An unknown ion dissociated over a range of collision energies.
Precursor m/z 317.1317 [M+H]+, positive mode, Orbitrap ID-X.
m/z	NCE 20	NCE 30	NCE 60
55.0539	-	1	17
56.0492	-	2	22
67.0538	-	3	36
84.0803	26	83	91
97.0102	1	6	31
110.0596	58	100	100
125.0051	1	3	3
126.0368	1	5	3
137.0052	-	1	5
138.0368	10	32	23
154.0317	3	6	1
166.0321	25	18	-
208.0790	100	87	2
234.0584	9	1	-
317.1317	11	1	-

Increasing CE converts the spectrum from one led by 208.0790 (C11H14NOS+) to one led by 110.0596 (C6H8NO+).
- Which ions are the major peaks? 208.0790 C11H14NOS+, 166.0321 C8H8NOS+, 138.0368 C7H8NS+, 110.0596 C6H8NO+, 97.0102 C5H5S+, 84.0803 C5H10N+, 67.0538 C5H7+, 56.0492 C3H6N+
- What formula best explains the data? C17H20N2O2S
- Identify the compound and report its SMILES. C1CN(C(=O)Cc2cccs2)CCC1Oc1cccc(C)n1
